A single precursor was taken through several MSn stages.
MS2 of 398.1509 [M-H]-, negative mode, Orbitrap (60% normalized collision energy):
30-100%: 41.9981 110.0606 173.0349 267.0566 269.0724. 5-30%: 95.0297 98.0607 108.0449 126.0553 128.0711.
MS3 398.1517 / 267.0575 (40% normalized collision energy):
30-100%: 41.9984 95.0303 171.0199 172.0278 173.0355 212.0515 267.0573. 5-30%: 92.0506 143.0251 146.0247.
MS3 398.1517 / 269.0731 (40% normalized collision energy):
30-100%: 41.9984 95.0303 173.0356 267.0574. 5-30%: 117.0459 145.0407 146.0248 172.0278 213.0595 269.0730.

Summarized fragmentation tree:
C21H21FN3O4-, minus C6H11NO2 gives C15H10FN2O2-
Formula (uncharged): C21H22FN3O4. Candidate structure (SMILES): NC(=O)C1(CNC(=O)c2cccc(NC(=O)c3ccc(F)cc3)c2)CCOCC1.
